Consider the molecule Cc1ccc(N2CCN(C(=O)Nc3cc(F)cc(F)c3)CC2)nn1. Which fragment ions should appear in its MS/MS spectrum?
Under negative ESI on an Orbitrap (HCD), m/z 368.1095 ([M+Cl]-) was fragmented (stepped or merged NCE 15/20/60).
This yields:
108.056 / 320, 177.114 / 128,
332.131 / 1000
